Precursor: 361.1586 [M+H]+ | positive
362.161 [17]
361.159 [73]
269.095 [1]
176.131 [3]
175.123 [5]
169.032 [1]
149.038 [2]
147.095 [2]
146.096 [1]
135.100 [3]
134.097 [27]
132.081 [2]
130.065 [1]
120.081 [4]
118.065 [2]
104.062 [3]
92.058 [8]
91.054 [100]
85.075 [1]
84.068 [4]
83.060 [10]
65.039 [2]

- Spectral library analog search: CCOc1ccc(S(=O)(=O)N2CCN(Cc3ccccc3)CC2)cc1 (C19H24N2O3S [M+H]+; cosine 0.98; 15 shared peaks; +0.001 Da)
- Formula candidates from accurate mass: C13H23F3N2O6 (+1.4 ppm), C19H24N2O3S (+1.6 ppm), C17H26FO5P (+3.2 ppm); 87 CHNOPSFCl formulas within 10 ppm
- Which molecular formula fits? C19H24N2O3S
- Major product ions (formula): 175.123 C11H15N2+; 134.097 C9H12N+; 91.054 C7H7+; 84.068 C4H8N2+; 83.060 C4H7N2+
- Is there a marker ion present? 91.054 = benzyl/tropylium
- Count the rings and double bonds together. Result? 9
- Can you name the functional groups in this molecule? methoxy; tertiary amine; sulfonamide; benzene ring; piperazine
- Structure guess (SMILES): COc1ccc(C)cc1S(=O)(=O)N1CCN(Cc2ccccc2)CC1
- Give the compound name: 1-benzyl-4-(2-methoxy-5-methylbenzenesulfonyl)piperazine
- Instrument: Bruker timsTOF Pro 2
- Energy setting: stepped 20/40/60 eV
- Collision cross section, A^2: 184.8
